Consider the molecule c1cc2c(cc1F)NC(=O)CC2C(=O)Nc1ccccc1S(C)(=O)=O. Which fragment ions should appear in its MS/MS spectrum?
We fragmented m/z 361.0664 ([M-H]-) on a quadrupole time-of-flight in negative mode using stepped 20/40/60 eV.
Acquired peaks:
|Mass|int|assignment|
|---|---|---|
|361.0669|999|C17H14FN2O4S-|
|164.0517|678|C9H7FNO-|
|170.0284|368|C7H8NO2S-|
|162.0365|329|C9H5FNO-|
|146.0413|295|C9H5FN-|
|190.0313|208|C10H5FNO2-|
|134.0413|132|C8H5FN-|
|155.0045|123|C6H5NO2S-|
CCS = 177.3
